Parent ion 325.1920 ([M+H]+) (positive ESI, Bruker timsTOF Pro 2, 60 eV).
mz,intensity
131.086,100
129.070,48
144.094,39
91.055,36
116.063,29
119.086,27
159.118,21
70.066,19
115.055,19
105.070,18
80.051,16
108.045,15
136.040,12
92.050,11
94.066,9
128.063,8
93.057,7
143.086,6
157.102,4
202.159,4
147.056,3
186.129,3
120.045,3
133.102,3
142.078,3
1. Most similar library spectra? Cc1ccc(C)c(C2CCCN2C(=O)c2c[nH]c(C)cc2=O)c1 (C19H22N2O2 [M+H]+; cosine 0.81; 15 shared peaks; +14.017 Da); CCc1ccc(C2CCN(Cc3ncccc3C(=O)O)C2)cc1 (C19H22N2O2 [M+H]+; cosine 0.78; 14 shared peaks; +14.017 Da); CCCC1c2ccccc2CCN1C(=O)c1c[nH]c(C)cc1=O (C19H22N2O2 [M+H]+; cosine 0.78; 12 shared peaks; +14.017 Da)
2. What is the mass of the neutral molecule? 324.1838
3. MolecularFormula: C20H24N2O2
4. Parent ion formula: C20H25N2O2+
5. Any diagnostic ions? 91.055 = benzyl/tropylium
6. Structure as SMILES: Cc1cc(C)cc(C2CCN(Cc3ncccc3C(=O)O)CC2)c1
